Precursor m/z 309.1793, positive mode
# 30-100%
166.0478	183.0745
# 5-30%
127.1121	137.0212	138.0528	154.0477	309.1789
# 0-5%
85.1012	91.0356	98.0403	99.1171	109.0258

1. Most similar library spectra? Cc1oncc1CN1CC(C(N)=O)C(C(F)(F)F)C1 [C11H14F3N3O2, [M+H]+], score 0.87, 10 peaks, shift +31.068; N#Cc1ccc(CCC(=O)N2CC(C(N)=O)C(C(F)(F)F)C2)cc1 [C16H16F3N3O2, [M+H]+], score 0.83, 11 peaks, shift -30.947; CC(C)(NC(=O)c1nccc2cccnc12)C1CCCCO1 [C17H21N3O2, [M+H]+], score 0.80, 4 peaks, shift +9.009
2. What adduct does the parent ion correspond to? [M+H]+
3. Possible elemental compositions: C16H27ClF2O (+0.6 ppm), C14H23F3N2O2 (+2.8 ppm), C9H21F5N6 (-9.0 ppm); 20 CHNOPSFCl formulas within 10 ppm
4. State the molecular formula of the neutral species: C14H23F3N2O2
5. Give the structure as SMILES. CC(CC(=O)N1CC(C(N)=O)C(C(F)(F)F)C1)C(C)(C)C
6. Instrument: Bruker timsTOF Pro 2
7. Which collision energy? stepped 20/40/60 eV
8. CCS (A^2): 168.8
